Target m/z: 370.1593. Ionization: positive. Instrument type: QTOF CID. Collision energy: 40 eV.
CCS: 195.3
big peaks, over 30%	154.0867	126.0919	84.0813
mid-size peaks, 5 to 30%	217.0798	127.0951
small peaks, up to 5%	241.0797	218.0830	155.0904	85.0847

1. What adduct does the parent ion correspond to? [M+H]+
2. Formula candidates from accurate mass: C13H23N9S2 (+0.6 ppm), C20H23N3O2S (+2.5 ppm), C14H26Cl2FN5O (+5.9 ppm), C14H28ClN3O4S (+8.4 ppm), C20H20FN3O3 (+8.5 ppm); 75 CHNOPSFCl formulas within 10 ppm
3. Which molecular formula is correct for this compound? C20H23N3O2S
4. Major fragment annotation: 217.0798 C12H13N2S+, 154.0867 C8H12NO2+, 126.0919 C7H12NO+, 84.0813 C5H10N+
5. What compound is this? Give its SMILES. C1CCCC(C(=O)Nc2nc(-c3ccc4c(c3)CCC4)cs2)N1C(C)=O
6. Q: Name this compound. 1-acetyl-N-[4-(2,3-dihydro-1H-inden-5-yl)-1,3-thiazol-2-yl]piperidine-2-carboxamide
